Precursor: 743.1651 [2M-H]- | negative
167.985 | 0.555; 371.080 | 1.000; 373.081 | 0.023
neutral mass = 372.0868
formula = C15H15F3N4O2S
fragments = 167.985 C3HF3N3S-
smiles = COc1ccc(C(NC(=O)Nc2nnc(C(F)(F)F)s2)C2CC2)cc1
instrument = Bruker timsTOF Pro 2
collision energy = 40 eV
ccs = 263.5
